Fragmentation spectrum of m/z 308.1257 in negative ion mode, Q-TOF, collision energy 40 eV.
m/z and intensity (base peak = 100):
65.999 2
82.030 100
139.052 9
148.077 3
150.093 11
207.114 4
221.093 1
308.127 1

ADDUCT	[M-H]-
FORMULA	C14H19N3O5
GROUPS	carboxylic acid, amide, pyrrolidine, pyrimidine
SMILES	CCC1(C(=O)O)CCN(C(=O)c2cn(C)c(=O)n(C)c2=O)C1
